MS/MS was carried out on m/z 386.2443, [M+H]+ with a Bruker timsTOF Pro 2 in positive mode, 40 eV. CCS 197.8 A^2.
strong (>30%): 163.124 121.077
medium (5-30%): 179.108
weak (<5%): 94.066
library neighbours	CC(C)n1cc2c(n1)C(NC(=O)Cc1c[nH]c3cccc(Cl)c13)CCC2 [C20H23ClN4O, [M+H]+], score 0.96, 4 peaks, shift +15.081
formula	C22H31N3O3
precursor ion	C22H32N3O3+
fragments	179.108 C11H15O2+, 163.124 C10H15N2+, 121.077 C7H9N2+, 94.066 C6H8N+
smiles	COc1ccc(C(C)(C)C(=O)NC2CCCc3cn(C(C)C)nc32)cc1OC
